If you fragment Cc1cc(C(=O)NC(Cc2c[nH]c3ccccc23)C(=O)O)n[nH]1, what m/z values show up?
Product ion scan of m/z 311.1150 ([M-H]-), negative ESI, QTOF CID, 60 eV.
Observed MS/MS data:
- ABUNDANT: 81.046 [C4H5N2-] / 116.050 [C8H6N-]
- LESS ABUNDANT: 106.041 [C5H4N3-] / 124.053 [C5H6N3O-] / 138.068 [C6H8N3O-] / 142.064 [C5H8N3O2-] / 142.067 [C10H8N-] / 159.094 [C10H11N2-]
CCS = 176.2
